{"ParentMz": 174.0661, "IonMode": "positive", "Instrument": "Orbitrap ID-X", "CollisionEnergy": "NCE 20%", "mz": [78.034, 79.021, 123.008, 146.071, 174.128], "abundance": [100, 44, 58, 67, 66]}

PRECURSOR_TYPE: [M+H-H2O]+
Formula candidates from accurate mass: C9H9N3O2 (-0.5 ppm)
Neutral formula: C9H9N3O2
Note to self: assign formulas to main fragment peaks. 146.071 C8H8N3+
Connectivity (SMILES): Cc1cc(C)n2nc(C(=O)O)cc2n1
Can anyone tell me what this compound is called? 5,7-dimethylpyrazolo[1,5-a]pyrimidine-2-carboxylic acid
